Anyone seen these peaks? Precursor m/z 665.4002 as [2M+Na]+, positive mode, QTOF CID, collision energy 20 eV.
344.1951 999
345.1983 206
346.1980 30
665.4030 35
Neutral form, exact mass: 321.2052. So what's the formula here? C17H27N3O3. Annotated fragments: 344.1951 C17H27N3NaO3+.
